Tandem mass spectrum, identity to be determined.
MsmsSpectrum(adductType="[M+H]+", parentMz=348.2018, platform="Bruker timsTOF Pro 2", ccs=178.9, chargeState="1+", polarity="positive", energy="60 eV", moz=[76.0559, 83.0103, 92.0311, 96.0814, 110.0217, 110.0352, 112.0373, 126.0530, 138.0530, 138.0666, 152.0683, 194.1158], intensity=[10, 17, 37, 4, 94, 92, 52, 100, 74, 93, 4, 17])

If [M+H]+ is correct, the neutral compound is 348.2018 - 1.0073 = 347.1945 Da.
Accurate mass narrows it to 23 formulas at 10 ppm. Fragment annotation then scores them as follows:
C11H26N9O2P -0.5 ppm, 98%
C17H25N5O3 -3.5 ppm, 98%
C15H24F3N5O +3.5 ppm, 100%
C14H26FN5O4 -6.8 ppm, 100%
C15H30N3O4P -8.3 ppm, 92%
No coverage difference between C15H24F3N5O and C14H26FN5O4 was observed; formula = C15H24F3N5O (+3.5 ppm, RDBE 5).
Fragment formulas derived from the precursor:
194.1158 C9H15F3N+, loss of C6H10N4O
138.0666 C6H8N3O+, loss of C9H17F3N2
138.0530 C5H7F3N+, loss of C10H18N4O
126.0530 C4H7F3N+, loss of C11H18N4O
112.0373 C3H5F3N+, loss of C12H20N4O
110.0352 C4H4N3O+, loss of C11H21F3N2
110.0217 C3H3F3N+, loss of C12H22N4O
92.0311 C3H4F2N+, loss of C12H21FN4O
83.0103 C2H2F3+, loss of C13H23N5O
Formula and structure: C15H24F3N5O; CCn1nc(C)c(C(=O)NC(C)C2CCN(CC(F)(F)F)CC2)n1
Note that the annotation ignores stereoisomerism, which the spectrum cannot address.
